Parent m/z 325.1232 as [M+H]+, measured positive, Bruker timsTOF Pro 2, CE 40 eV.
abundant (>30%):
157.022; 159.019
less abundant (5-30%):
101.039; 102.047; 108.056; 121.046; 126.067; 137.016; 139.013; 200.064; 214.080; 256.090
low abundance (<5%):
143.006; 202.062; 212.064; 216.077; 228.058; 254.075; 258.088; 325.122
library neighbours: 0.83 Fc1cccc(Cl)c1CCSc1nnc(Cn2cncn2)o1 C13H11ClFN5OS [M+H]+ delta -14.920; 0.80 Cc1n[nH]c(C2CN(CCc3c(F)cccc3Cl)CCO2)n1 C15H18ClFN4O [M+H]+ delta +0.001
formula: C15H18ClFN4O
smiles: Fc1cccc(Cl)c1CCN1CCOC(Cn2cncn2)C1
name: 4-[2-(2-chloro-6-fluorophenyl)ethyl]-2-[(1H-1,2,4-triazol-1-yl)methyl]morpholine
